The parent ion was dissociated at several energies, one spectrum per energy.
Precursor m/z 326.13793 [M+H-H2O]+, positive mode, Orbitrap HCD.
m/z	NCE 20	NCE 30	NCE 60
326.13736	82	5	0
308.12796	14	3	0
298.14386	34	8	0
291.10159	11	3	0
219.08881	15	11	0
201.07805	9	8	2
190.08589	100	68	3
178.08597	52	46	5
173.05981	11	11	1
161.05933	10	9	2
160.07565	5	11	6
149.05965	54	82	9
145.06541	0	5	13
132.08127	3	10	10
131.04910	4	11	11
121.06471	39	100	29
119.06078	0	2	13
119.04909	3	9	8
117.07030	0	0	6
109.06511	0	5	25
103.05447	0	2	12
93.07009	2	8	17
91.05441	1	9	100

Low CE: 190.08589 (C11H12NO2+) most intense. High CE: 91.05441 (C7H7+) most intense.
Q: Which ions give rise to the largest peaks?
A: 308.12796 C19H18NO3+; 298.14386 C18H20NO3+; 291.10159 C19H15O3+; 219.08881 C12H13NO3+; 190.08589 C11H12NO2+; 178.08597 C10H12NO2+; 173.05981 C11H9O2+; 161.05933 C10H9O2+
Q: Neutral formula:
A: C19H21NO5
Q: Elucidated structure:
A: Cc1ccccc1OCC(=O)NCC(C)(O)c1ccc2c(c1)OCO2
